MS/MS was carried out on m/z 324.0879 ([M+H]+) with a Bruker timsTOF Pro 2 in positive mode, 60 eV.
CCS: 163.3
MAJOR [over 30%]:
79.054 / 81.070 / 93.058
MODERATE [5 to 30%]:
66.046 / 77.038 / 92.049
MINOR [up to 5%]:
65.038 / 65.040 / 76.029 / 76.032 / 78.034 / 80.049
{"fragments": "93.058 C6H7N+, 92.049 C6H6N+, 81.070 C6H9+, 79.054 C6H7+, 77.038 C6H5+", "diagnostic_ions": "77.038 = phenyl", "formula": "C13H16F3NO3S", "groups": "sulfone, alcohol, aniline nitrogen, benzene ring, trifluoromethyl", "smiles": "O=S(=O)(c1ccccc1NC1CCC(O)CC1)C(F)(F)F"}
